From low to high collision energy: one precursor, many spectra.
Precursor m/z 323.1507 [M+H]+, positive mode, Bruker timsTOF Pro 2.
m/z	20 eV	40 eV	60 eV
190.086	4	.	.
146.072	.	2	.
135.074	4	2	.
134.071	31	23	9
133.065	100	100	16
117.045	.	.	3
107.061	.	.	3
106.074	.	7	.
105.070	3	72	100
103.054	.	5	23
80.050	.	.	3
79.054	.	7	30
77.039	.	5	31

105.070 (C8H9+) becomes the base peak at high energy, while 133.065 (C9H9O+) holds that role at low energy.
{"formula": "C18H18N4O2", "smiles": "Cc1cccc(C)c1C(=O)NCC(=O)Nc1ccc2c[nH]nc2c1"}
